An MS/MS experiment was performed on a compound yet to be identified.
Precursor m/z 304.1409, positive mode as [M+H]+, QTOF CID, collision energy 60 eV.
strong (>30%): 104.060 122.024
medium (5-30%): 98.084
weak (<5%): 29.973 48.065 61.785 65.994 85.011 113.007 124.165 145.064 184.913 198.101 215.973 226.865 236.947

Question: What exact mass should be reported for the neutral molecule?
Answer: 303.1331
Question: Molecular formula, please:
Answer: C14H17N5O3
Question: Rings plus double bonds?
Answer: 9
Question: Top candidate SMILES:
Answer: Cc1noc(C2CN(C(=O)c3ccc(O)nc3)CCN2C)n1
